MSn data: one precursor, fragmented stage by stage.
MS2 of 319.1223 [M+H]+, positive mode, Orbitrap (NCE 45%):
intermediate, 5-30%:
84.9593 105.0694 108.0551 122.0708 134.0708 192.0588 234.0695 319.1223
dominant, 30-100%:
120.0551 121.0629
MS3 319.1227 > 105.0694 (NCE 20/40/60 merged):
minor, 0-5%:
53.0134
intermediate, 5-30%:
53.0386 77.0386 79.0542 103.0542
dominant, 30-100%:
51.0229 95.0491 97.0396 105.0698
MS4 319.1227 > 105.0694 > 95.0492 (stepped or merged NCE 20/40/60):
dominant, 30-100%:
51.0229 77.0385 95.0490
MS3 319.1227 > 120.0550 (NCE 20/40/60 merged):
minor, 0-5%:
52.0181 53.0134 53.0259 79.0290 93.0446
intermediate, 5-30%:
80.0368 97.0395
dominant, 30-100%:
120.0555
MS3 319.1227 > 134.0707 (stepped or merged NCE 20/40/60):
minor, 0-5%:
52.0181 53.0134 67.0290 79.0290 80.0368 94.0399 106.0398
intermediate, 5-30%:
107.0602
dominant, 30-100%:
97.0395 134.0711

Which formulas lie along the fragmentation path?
C15H19N4O2S+ -(C7H10N4O2S)-> C8H9+
C15H19N4O2S+ -(C9H13NO2S)-> C6H6N3+
C15H19N4O2S+ -(C8H11NO2S)-> C7H8N3+
Neutral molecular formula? C15H18N4O2S. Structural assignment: c1cnc(NC2CN(S(=O)(=O)c3cc(C)ccc3C)C2)nc1.
